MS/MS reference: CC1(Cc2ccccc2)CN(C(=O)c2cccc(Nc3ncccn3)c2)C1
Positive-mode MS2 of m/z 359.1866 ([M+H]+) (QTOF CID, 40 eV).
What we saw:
91.0546,8 C7H7+|117.0705,13 C9H9+|145.1017,10 C11H13+|170.0720,96 C10H8N3+|172.0863,6 C10H10N3+|198.0669,100 C11H8N3O+
